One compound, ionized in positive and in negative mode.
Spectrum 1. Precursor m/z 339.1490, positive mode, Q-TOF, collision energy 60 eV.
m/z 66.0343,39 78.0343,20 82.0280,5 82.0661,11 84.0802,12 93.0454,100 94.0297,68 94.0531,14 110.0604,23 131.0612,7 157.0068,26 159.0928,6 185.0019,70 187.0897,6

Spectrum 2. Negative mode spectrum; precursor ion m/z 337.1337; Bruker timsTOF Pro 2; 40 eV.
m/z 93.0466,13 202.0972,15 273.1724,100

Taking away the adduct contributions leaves 338.1417 from 339.1490 as [M+H]+, 338.1410 from 337.1337 as [M-H]-.
formula: C15H22N4O3S
fragments: from the [M+H]+ precursor, 185.0019 C6H5N2O3S+; 157.0068 C5H5N2O2S+; 110.0604 C6H8NO+; 93.0454 C5H5N2+; 66.0343 C4H4N+
smiles: NS(=O)(=O)c1cc(C(=O)N2CCCC(N3CCCC3)C2)ccn1
